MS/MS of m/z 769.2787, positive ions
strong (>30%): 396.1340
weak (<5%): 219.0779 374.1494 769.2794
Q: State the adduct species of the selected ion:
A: [2M+Na]+
Q: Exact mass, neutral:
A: 373.1438
Q: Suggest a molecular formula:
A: C19H20FN3O4
Q: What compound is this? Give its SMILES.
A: CC(=O)Nc1cc(NC(C)=O)cc(C(=O)NCCOc2ccccc2F)c1
Q: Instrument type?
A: Bruker timsTOF Pro 2
Q: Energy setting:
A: 20/40/60 eV combined
Q: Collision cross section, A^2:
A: 255.0
